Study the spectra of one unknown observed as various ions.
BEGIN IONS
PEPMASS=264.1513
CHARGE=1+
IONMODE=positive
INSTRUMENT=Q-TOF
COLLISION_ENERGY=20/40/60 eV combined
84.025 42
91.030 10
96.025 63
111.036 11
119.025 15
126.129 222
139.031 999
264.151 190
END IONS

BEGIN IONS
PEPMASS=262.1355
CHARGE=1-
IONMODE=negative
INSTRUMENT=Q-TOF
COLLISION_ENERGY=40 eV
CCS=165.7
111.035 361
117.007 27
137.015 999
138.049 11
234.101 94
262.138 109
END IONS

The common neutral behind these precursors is 263.1440 from 264.1513 as [M+H]+; 263.1428 from 262.1355 as [M-H]-.
Formula	C14H18FN3O
Fragments	from the [M+H]+ precursor, 139.031 C6H4FN2O+, 126.129 C8H16N+, 96.025 C5H3FN+
Smiles	O=C(Nc1cncc(F)c1)N1CCC(C2CCC2)C1
Name	3-cyclobutyl-N-(5-fluoropyridin-3-yl)pyrrolidine-1-carboxamide
